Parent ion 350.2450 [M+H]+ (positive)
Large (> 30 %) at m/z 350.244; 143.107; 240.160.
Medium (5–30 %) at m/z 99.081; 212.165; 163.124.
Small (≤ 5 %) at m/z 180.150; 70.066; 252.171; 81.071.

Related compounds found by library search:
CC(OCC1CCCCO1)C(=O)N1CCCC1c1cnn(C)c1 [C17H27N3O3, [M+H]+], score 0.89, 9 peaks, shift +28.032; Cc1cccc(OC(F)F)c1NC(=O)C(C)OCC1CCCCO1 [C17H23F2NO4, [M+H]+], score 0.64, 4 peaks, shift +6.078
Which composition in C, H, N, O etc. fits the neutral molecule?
C19H31N3O3
Calc. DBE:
6
Suggested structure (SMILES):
Cc1nn(C)c(C)c1C1CCCN1C(=O)C(C)OCC1CCCCO1
Which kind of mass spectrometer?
Bruker timsTOF Pro 2
Energy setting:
20 eV
CCS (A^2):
184.1
